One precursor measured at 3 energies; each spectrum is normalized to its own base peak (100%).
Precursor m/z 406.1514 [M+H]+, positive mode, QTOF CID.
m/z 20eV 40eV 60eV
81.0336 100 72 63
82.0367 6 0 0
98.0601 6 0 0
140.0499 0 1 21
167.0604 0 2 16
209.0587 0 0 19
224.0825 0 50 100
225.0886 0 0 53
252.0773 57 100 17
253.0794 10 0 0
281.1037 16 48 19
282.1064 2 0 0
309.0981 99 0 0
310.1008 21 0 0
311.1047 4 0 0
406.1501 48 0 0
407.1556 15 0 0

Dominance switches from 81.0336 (C5H5O+) to 224.0825 (C13H10N3O+) across the collision energy range.
FORMULA	C21H19N5O4
SMILES	Cn1c(=O)[nH]c2ncc(-c3cccc(C(=O)NCC(=O)NCc4ccco4)c3)cc21
NAME	N-[(furan-2-yl)methyl]-2-[(3-{1-methyl-2-oxo-1H,2H,3H-imidazo[4,5-b]pyridin-6-yl}phenyl)formamido]acetamide
